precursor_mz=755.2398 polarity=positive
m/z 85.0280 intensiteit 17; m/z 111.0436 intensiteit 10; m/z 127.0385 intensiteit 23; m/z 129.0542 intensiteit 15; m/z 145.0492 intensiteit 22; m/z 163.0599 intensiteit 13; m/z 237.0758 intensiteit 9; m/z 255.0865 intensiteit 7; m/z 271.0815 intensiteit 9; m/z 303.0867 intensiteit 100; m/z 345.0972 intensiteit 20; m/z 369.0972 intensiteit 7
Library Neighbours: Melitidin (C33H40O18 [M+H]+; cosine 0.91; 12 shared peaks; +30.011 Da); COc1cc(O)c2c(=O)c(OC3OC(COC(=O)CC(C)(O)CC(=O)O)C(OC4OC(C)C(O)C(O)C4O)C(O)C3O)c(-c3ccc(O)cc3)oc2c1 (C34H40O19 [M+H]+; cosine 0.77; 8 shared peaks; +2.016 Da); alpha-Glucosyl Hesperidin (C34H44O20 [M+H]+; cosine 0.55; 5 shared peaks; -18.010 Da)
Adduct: [M+H]+
Formula: C34H42O19
Fragments: 345.0972 C18H17O7+; 303.0867 C16H15O6+; 145.0492 C6H9O4+; 127.0385 C6H7O3+; 85.0280 C4H5O2+
Smiles: COc1cc(C2CC(=O)c3c(O)cc(OC4OC(COC(=O)CC(C)(O)CC(=O)O)C(O)C(O)C4OC4OC(C)C(O)C(O)C4O)cc3O2)ccc1O
Instrument: Orbitrap ID-X
Collision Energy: NCE 20
